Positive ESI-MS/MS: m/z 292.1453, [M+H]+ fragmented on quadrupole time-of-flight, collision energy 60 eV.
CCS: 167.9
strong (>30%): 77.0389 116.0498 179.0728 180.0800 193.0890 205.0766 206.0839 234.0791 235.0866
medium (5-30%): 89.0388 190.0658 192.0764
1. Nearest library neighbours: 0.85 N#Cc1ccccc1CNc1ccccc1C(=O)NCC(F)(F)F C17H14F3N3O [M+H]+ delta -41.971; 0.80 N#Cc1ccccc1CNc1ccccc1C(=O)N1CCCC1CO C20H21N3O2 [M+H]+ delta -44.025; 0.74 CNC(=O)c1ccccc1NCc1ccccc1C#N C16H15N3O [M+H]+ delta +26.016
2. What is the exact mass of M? 291.1372
3. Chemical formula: C18H17N3O
4. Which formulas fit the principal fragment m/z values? 206.0839 C14H10N2+; 205.0766 C14H9N2+; 77.0389 C6H5+
5. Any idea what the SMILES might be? N#Cc1ccccc1CNc1ccccc1C(=O)NC1CC1
